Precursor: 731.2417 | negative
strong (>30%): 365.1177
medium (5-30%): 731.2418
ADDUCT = [2M-H]-
NEUTRAL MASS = 366.1249
FORMULA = C17H22N2O5S
INSTRUMENT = Bruker timsTOF Pro 2
COLLISION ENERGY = 20 eV
CCS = 253.6
